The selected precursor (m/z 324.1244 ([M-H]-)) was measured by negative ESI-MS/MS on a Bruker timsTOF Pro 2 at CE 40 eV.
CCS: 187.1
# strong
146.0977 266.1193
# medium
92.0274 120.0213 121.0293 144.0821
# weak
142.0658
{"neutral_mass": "325.1314", "precursor_ion": "C19H18NO4-", "fragments": "266.1193 C17H16NO2-, 146.0977 C10H12N-, 120.0213 C7H4O2-", "formula": "C19H19NO4", "rdbe": "11", "groups": "carboxylic acid, amide, benzene ring", "name": "2-[4-(5-methyl-1,2,3,4-tetrahydroquinoline-1-carbonyl)phenoxy]acetic acid", "smiles": "Cc1cccc2c1CCCN2C(=O)c1ccc(OCC(=O)O)cc1"}
